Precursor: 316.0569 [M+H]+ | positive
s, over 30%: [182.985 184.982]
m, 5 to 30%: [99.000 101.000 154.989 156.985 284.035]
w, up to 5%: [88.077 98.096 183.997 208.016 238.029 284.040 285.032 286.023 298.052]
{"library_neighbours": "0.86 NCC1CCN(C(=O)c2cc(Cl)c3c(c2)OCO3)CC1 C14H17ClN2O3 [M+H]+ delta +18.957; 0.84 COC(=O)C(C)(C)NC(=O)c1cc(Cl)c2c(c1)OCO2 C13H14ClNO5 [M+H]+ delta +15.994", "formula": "C13H14ClNO6", "fragments": "284.035 C12H11ClNO5+, 182.985 C8H4ClO3+, 154.989 C7H4ClO2+", "groups": "carboxylic acid; amide; methoxy; benzene ring; aryl chloride", "smiles": "COCCC(NC(=O)c1cc(Cl)c2c(c1)OCO2)C(=O)O", "instrument": "Bruker timsTOF Pro 2", "collision_energy": "20/40/60 eV combined", "ccs": "167.5"}
